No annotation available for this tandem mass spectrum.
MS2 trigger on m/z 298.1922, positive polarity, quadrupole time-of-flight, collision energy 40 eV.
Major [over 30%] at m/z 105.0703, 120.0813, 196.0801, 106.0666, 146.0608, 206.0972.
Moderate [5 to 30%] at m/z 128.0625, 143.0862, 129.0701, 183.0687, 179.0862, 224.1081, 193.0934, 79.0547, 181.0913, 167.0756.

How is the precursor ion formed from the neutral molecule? [M+H]+
Monoisotopic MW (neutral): 297.1841
Elemental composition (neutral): C18H23N3O
Structural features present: amide; tertiary amine; benzene ring
SMILES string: CN(C)Cc1cccc(CNC(=O)c2[nH]ccc2C2CC2)c1
